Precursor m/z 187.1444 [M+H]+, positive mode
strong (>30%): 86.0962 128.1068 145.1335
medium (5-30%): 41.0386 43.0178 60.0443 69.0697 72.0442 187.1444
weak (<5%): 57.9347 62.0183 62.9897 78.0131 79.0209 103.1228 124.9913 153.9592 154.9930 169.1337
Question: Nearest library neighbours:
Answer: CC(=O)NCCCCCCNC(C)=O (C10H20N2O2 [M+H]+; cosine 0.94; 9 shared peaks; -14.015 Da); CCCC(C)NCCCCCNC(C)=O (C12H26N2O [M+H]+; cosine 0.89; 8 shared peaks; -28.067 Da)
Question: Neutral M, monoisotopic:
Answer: 186.1368
Question: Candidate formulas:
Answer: C9H18N2O2 (+1.6 ppm)
Question: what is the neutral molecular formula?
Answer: C9H18N2O2
Question: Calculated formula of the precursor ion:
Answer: C9H19N2O2+
Question: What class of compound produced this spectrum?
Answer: Carboxylic acid derivatives
Question: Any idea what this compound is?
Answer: N-(5-acetamidopentyl)acetamide
Question: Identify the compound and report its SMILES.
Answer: CC(=O)NCCCCCNC(C)=O
Question: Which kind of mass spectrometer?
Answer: Orbitrap ID-X, MSn scans merged into one pseudo-MS2
Question: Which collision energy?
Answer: merged NCE 20/30/40/60
